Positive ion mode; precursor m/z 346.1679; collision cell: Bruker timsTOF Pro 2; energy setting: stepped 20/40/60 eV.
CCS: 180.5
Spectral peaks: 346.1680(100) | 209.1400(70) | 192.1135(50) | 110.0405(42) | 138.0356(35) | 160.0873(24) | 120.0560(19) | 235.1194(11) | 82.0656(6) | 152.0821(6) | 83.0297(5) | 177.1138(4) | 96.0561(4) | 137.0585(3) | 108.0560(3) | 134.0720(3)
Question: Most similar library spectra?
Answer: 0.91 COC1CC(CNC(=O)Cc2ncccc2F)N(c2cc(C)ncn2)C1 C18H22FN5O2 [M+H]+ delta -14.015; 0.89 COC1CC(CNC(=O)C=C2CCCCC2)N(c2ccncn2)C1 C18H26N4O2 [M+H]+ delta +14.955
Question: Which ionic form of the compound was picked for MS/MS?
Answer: [M+H]+
Question: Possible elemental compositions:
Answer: C17H20FN5O2 (+1.5 ppm), C11H22F3N5O4 (-5.1 ppm), C12H20F5N5O (+5.3 ppm), C20H27NS2 (+6.2 ppm); 49 CHNOPSFCl formulas within 10 ppm
Question: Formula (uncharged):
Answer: C17H20FN5O2
Question: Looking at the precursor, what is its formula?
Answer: C17H21FN5O2+
Question: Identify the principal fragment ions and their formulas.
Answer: 235.1194 C11H15N4O2+; 209.1400 C10H17N4O+; 192.1135 C10H14N3O+; 160.0873 C9H10N3+; 138.0356 C7H5FNO+; 120.0560 C6H6N3+; 110.0405 C6H5FN+; 82.0656 C5H8N+
Question: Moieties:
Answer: amide; methoxy; pyridine; pyrrolidine; pyrimidine; aryl fluoride
Question: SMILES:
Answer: COC1CC(CNC(=O)Cc2ncccc2F)N(c2ccncn2)C1
